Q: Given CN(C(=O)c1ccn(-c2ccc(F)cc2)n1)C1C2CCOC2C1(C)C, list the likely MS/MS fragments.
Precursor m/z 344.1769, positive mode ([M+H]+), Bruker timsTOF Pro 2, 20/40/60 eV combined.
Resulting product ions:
79.0549; 0.04,
83.0495; 0.04,
91.0549; 0.05,
95.0861; 0.06,
97.0654; 0.08,
97.1018; 0.02,
105.0705; 0.03,
107.0864; 0.09,
125.0971; 1.00,
134.0412; 0.11,
141.0455; 0.02,
160.0442; 0.04,
161.0513; 0.03,
189.0469; 0.87,
220.0888; 0.84,
344.1778; 0.26
